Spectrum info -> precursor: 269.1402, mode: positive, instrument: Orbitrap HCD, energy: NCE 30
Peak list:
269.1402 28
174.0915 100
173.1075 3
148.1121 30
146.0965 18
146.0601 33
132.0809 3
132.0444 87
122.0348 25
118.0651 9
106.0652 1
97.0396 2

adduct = [M+H]+
formula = C15H16N4O
groups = urea, benzene ring
smiles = O=C(Nc1cccnn1)N1CCCCc2ccccc21
